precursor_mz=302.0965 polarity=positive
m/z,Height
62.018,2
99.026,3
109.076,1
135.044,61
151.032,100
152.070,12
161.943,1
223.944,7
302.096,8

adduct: [M+H]+
candidate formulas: C9H21Cl2N5S (-0.8 ppm), C12H16FN3O3S (-1.4 ppm), C15H15N3O2S (+2.4 ppm), C12H19ClF3NS (+4.5 ppm); 21 CHNOPSFCl formulas within 5 ppm
formula: C15H15N3O2S
smiles: COc1ccc(C(=O)NC(=S)Nc2ncccc2C)cc1
instrument: Orbitrap ID-X
collision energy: 20% (normalized)
